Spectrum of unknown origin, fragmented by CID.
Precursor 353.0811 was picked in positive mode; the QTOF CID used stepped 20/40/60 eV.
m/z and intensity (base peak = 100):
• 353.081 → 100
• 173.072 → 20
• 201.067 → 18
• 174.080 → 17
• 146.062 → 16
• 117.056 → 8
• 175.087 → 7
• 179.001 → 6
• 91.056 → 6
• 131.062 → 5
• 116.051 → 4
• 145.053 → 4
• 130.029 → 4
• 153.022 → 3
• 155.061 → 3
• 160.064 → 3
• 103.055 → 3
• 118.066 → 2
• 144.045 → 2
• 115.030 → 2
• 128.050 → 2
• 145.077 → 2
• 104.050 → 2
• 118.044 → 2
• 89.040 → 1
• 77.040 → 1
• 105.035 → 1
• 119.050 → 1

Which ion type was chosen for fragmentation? [M+H]+. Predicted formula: C18H13ClN4O2. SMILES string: Cn1nc(CC(=O)Nc2ccc(C#N)c(Cl)c2)c2ccccc2c1=O.
